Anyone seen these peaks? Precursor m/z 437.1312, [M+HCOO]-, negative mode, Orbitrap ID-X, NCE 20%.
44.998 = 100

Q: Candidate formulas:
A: C13H24F4N4OS2 (+0.6 ppm), C20H25ClN2O2S (+1.2 ppm), C12H23F3N4O5S (-2.9 ppm), C18H30ClO3PS (-3.0 ppm), C20H19F3N2O3 (-4.5 ppm); 75 CHNOPSFCl formulas within 5 ppm
Q: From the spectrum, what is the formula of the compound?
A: C20H25ClN2O2S
Q: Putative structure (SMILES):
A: CC(O)c1ccc(C2(CNC(=O)NCc3ccc(Cl)cc3)CCCC2)s1
